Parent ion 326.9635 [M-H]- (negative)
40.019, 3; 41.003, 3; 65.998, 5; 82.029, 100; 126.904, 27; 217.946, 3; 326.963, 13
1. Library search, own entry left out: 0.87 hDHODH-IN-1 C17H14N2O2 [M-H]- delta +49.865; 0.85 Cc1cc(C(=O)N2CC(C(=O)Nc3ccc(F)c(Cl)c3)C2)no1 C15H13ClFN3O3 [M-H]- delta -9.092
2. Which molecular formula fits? C11H9IN2O2
3. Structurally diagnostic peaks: 126.904 = iodide
4. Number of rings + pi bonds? 8
5. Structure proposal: Cc1oncc1C(=O)Nc1ccc(I)cc1
6. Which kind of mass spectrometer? Orbitrap ID-X
7. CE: stepped or merged NCE 20/30/60
